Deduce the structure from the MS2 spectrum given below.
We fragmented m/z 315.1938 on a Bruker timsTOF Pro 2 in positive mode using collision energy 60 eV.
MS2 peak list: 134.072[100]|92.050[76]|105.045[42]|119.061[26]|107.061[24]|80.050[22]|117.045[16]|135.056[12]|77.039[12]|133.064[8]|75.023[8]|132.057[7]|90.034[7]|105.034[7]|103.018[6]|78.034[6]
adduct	[M+H]+
fragments	105.034 C7H5O+, 103.018 C7H3O+, 92.050 C6H6N+, 90.034 C6H4N+, 80.050 C5H6N+, 78.034 C5H4N+, 77.039 C6H5+, 75.023 C6H3+
formula	C16H22N6O
rdbe	9
smiles	CC1CC(C)CC(NC(=O)c2cccc(-n3nnnc3N)c2)C1
